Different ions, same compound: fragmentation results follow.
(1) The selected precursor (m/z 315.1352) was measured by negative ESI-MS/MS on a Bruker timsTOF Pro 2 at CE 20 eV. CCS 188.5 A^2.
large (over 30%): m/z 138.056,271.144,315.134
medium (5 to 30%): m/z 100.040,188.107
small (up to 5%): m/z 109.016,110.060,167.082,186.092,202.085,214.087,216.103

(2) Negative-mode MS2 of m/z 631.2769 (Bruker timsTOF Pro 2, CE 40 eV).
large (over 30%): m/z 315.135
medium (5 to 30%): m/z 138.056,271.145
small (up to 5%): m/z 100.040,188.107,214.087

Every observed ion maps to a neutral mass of 316.1425 from 315.1352 as [M-H]-; 316.1421 from 631.2769 as [2M-H]-.
Elemental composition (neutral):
C17H20N2O4
Label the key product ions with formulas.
from the [2M-H]- precursor, 315.135 C17H19N2O4-, 271.145 C16H19N2O2-, 138.056 C7H8NO2-, 100.040 C4H6NO2-
Inferred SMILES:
Cc1ccc(CN2CC(C(=O)NC3(C(=O)O)CC3)CC2=O)cc1
